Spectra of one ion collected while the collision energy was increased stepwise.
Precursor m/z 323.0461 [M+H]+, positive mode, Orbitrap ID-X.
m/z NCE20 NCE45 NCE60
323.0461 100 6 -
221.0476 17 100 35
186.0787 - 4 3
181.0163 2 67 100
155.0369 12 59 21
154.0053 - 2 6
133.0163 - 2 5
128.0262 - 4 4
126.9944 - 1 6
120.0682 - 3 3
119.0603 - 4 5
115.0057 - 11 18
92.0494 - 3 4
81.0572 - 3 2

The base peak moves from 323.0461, C14H13Cl2N4O+, at the lowest energy to 181.0163, C8H6ClN2O+, at the highest.
1. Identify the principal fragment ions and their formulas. 221.0476 C11H10ClN2O+, 181.0163 C8H6ClN2O+, 155.0369 C7H8ClN2+, 115.0057 C4H4ClN2+
2. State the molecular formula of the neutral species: C14H12Cl2N4O
3. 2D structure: Clc1ccc2oc(N3CC(Cn4cc(Cl)cn4)C3)nc2c1
